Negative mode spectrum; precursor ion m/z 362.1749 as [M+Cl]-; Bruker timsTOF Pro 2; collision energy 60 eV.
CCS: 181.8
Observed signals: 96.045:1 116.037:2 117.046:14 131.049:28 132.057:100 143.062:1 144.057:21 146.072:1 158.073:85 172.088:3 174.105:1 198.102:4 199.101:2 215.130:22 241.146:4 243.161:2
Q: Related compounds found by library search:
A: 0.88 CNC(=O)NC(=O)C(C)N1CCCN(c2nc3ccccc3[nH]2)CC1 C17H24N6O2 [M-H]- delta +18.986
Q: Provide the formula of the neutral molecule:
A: C18H25N5O
Q: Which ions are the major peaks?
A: 215.130 C12H15N4-; 158.073 C9H8N3-; 132.057 C7H6N3-
Q: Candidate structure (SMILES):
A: CC(C(=O)NC1CC1)N1CCCN(c2nc3ccccc3[nH]2)CC1
Q: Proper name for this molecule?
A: 2-[4-(1H-1,3-benzodiazol-2-yl)-1,4-diazepan-1-yl]-N-cyclopropylpropanamide
